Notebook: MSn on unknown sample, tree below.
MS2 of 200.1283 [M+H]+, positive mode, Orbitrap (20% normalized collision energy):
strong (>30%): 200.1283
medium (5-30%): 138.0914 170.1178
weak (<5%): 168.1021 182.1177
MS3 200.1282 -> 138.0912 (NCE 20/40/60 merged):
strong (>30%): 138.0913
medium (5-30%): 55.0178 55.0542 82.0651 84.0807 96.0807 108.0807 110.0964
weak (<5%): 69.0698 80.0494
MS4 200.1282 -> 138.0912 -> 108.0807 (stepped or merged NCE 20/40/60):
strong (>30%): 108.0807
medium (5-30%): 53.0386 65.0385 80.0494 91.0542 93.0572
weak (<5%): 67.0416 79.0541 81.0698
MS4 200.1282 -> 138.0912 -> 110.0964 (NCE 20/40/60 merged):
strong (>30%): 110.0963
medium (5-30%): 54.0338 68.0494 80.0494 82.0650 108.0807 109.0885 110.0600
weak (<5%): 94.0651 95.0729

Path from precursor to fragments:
C10H18NO3+ -(C2H6O2)-> C8H12NO+ -(CH2O)-> C7H10N+
C10H18NO3+ -(C2H6O2)-> C8H12NO+ -(CO)-> C7H12N+
Q: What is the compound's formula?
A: C10H17NO3
Q: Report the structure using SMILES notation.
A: COCC1(CO)C(=O)C2CCN1CC2
